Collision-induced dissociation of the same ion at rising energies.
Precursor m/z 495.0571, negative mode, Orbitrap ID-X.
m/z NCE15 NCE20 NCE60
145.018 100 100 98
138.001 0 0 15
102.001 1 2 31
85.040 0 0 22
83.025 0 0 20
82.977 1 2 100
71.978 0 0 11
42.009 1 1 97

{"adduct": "[M-H]-", "fragments": "85.040 C3H5N2O-; 83.025 C3H3N2O-; 82.977 CHF2S-", "formula": "C15H18F2N6O7S2", "smiles": "n1nnn(CCO)c1SCC1=C(C(=O)O)N2C(=O)C(NC(=O)CSC(F)F)(OC)C2OC1", "name": "Flomoxef"}
